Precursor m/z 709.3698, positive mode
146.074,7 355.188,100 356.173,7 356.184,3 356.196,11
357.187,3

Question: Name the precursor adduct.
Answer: [2M+H]+
Question: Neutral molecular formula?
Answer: C18H22N6O2
Question: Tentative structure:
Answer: Cc1ccc2nnc(CNC(=O)c3nn(C)c4c3CC(C)OC4C)n2c1
Question: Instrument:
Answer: Bruker timsTOF Pro 2
Question: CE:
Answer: 40 eV
